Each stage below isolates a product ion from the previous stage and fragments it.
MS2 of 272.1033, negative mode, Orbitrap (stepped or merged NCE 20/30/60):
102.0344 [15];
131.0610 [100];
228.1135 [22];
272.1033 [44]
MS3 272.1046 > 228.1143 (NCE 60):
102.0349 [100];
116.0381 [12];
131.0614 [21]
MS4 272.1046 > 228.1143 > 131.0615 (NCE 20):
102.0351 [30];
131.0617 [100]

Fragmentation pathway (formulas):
C14H14N3O3- -(CO2)-> C13H14N3O- -(C5H7NO)-> C8H7N2-
adduct	[M-H]-
formula	C14H15N3O3
smiles	Cn1nc(C(=O)N2CCC(C(=O)O)C2)c2ccccc21
